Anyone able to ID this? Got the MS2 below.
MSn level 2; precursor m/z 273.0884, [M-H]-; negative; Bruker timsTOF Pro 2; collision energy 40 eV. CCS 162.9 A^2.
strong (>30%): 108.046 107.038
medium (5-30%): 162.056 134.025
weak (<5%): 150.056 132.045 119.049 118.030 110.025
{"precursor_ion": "C14H13N2O4-", "fragments": "162.056 C9H8NO2-, 134.025 C7H4NO2-, 132.045 C8H6NO-, 108.046 C6H6NO-, 107.038 C6H5NO-", "formula": "C14H14N2O4", "smiles": "O=C(CCNC(=O)c1ccoc1)Nc1ccc(O)cc1"}
